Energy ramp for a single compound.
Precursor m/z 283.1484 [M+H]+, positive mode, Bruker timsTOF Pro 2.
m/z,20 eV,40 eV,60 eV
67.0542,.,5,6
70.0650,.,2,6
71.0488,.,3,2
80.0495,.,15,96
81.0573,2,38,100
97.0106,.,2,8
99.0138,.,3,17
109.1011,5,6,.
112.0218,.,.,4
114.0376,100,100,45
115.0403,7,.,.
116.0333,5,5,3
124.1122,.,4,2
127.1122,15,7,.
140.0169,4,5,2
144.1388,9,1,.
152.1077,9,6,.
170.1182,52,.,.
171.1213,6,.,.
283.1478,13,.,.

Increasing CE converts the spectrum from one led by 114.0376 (C5H8NS+) to one led by 81.0573 (C5H7N+).
fragments: 170.1182 C9H16NO2+; 127.1122 C8H15O+; 114.0376 C5H8NS+; 99.0138 C4H5NS+; 81.0573 C5H7N+; 80.0495 C5H6N+
formula: C14H22N2O2S
smiles: Cc1cscc1NC(=O)NCCCC1CCCCO1
